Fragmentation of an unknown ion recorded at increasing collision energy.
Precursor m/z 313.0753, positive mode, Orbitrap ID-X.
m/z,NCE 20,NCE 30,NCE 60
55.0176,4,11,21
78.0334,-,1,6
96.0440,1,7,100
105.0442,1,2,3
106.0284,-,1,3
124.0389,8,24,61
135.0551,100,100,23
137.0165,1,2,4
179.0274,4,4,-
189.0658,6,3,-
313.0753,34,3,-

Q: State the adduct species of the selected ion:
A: [M+H]+
Q: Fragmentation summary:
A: 135.0551 C7H7N2O+; 55.0176 C3H3O+
Q: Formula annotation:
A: C15H12N4O2S
Q: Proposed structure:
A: O=C(c1cccnc1)N1CC(c2nc(-c3ccsc3)no2)C1
